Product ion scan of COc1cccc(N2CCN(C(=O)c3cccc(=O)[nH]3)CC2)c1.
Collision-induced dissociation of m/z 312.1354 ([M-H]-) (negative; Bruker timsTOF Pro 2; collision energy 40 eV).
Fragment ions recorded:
94.0300 : 100
107.0373 : 7
122.0615 : 5
148.0280 : 4
157.0530 : 3
159.0566 : 6
162.0438 : 2
163.0516 : 14
184.0396 : 2
185.0477 : 2
CCS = 181.1
